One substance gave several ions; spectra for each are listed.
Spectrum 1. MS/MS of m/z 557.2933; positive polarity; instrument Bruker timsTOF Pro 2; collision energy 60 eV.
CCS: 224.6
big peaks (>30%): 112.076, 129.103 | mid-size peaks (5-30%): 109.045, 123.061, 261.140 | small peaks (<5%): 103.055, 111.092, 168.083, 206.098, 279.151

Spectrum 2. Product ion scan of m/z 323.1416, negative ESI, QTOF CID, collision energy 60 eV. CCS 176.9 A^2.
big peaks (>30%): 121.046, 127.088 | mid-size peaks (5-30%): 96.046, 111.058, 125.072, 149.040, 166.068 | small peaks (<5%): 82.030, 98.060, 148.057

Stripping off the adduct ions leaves 278.1430 from 557.2933 as [2M+H]+; 278.1434 from 323.1416 as [M+HCOO]-.
Formula: C15H19FN2O2. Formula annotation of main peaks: from the [M+HCOO]- precursor, 166.068 C9H9FNO-, 149.040 C9H6FO-, 127.088 C6H11N2O-, 125.072 C6H9N2O-, 121.046 C8H6F-. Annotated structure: CC1(CNC(=O)CCc2ccc(F)cc2)CCC(=O)N1.
